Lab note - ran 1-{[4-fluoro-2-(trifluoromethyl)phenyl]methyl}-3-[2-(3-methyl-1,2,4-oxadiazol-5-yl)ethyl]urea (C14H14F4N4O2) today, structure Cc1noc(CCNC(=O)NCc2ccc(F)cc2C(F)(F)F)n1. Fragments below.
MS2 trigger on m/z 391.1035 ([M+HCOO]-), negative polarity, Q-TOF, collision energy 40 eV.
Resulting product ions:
97.0402   28
145.0287   3
163.0176   20
170.0214   2
192.0446   6
198.0180   27
215.0434   5
218.0231   100
219.0193   3
235.0484   9
247.0480   9
247.0540   2
